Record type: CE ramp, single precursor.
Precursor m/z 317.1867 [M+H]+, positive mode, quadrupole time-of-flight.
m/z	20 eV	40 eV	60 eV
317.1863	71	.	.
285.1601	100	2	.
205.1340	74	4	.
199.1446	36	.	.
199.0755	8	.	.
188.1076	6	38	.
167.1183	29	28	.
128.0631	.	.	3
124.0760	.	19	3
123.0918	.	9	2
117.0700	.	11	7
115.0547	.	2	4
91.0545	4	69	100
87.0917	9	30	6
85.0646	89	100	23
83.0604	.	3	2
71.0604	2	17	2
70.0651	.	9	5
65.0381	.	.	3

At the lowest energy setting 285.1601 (C17H21N2O2+) is the base peak; at the highest, 91.0545 (C7H7+) is.
Fragment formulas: 285.1601 C17H21N2O2+; 205.1340 C12H17N2O+; 199.1446 C10H19N2O2+; 188.1076 C12H14NO+; 167.1183 C9H15N2O+; 124.0760 C7H10NO+; 91.0545 C7H7+; 87.0917 C4H11N2+
Which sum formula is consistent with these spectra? C18H24N2O3
Structure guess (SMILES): c1cccc(CC(=O)N2CCN(C(=O)C3(OC)CCC3)CC2)c1
Name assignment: 1-[4-(1-methoxycyclobutanecarbonyl)piperazin-1-yl]-2-phenylethan-1-one
